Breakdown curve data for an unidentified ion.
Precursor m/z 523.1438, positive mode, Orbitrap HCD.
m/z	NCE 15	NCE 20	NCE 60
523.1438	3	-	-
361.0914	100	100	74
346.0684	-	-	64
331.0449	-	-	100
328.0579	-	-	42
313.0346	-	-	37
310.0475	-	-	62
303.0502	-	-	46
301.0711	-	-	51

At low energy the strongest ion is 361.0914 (C18H17O8+), but at high energy 331.0449 (C16H11O8+) outgrows it.
adduct: [M+H]+
fragments: 361.0914 C18H17O8+; 346.0684 C17H14O8+; 331.0449 C16H11O8+; 328.0579 C17H12O7+; 313.0346 C16H9O7+; 310.0475 C17H10O6+; 303.0502 C15H11O7+; 301.0711 C16H13O6+
formula: C24H26O13
smiles: COc1cc(-c2coc3cc(OC4OC(CO)C(O)C(O)C4O)c(OC)c(O)c3c2=O)cc(O)c1OC
name: Iridin
